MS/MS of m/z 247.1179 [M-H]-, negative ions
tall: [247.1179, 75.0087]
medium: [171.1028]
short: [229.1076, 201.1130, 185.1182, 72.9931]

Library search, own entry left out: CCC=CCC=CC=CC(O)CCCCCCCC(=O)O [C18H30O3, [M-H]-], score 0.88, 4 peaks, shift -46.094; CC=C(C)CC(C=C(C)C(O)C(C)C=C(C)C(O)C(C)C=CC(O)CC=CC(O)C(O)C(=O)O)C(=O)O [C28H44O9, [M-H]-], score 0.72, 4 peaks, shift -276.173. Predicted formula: C11H20O6. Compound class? Organic acids and derivatives > Hydroxy acids and derivatives. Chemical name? 2,3-Dihydroxyundecanedioic acid. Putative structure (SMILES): C(CCCCCCC(=O)O)C(O)C(O)C(=O)O. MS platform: Orbitrap ID-X. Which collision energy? 20% (normalized).
